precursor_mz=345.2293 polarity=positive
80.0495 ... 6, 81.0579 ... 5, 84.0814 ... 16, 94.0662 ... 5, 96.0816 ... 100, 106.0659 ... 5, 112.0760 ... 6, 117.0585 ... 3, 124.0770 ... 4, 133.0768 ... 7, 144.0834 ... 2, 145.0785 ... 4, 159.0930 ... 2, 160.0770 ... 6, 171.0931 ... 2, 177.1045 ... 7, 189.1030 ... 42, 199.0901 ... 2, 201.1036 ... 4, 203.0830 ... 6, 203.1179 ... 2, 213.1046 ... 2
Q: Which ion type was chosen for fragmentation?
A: [M+H]+
Q: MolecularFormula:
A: C19H28N4O2
Q: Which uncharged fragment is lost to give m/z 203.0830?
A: C8H18N2
Q: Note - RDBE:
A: 8
Q: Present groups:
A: amide; lactam; tertiary amine; benzene ring; piperidine
Q: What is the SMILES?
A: CN(C)C1CCCN(CC(=O)Nc2cccc(N3CCCC3=O)c2)C1
Q: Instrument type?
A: Bruker timsTOF Pro 2
Q: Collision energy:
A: 60 eV
Q: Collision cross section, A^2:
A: 182.9
